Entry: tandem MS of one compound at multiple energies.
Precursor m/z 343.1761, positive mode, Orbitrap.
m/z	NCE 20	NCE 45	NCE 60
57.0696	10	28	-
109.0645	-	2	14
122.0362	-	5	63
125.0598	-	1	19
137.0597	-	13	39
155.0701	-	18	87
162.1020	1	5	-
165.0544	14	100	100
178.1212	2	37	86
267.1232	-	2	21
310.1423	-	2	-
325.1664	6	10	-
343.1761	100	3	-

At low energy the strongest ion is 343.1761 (C18H23N4O3+), but at high energy 165.0544 (C9H9O3+) outgrows it.
adduct: [M+H]+
formula: C18H22N4O3
smiles: C(NC(=O)c1cc(OC)cc(OC)c1)c1ccnc(N2CCCC2)n1
